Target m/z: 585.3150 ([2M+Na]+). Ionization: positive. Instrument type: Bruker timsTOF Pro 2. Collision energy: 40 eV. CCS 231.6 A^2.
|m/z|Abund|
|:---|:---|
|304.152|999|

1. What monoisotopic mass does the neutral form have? 281.1627
2. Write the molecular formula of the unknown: C15H23NO4
3. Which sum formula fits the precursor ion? C30H46N2NaO8+
